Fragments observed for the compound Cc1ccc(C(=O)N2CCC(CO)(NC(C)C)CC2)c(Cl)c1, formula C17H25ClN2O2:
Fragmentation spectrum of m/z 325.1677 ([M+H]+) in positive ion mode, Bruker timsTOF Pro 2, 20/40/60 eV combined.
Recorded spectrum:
strong (>30%): 153.0112 [C8H6ClO+] 266.0955 [C14H17ClNO2+]
medium (5-30%): 125.0160 [C7H6Cl+] 325.1687 [C17H26ClN2O2+]
weak (<5%): 89.0392 [C7H5+] 96.0816 [C6H10N+] 99.0001 248.0845 [C14H15ClNO+] 254.0949 [C13H17ClNO2+]
